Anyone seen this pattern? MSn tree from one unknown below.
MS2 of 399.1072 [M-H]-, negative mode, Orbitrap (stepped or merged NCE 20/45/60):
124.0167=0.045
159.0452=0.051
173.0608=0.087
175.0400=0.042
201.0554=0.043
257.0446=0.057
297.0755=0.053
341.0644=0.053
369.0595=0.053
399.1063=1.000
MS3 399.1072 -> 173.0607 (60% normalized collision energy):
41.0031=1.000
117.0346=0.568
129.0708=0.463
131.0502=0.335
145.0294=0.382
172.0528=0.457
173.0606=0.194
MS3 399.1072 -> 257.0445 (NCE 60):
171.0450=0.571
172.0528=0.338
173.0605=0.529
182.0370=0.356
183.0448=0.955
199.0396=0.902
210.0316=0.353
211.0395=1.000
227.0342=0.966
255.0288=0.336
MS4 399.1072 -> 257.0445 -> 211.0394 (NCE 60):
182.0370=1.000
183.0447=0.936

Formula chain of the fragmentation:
C21H19O8- -(C10H10O6)-> C11H9O2-
C21H19O8- -(C7H10O3)-> C14H9O5- -(CH2O2)-> C13H7O3-
Formula	C21H20O8
Np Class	Shikimates and Phenylpropanoids; Lignans; Arylnaphthalene and aryltetralin lignans
Smiles	COc1cc(C2c3cc4c(c(O)c3CC3COC(=O)C32)OCO4)cc(OC)c1O
Name	4-hydroxy-9-(4-hydroxy-3,5-dimethoxy-phenyl)-5a,6,8a,9-tetrahydro-5H-isobenzofuro[6,5-f][1,3]benzodioxol-8-one
Main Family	Berberidaceae
